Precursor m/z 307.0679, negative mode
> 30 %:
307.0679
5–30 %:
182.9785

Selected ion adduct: [M-H]-. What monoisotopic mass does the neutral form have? 308.0750. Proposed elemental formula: C15H17ClN2OS. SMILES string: O=C(CCC1CCCC1)Nc1nc2ccc(Cl)cc2s1. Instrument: Orbitrap ID-X. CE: NCE 20%.
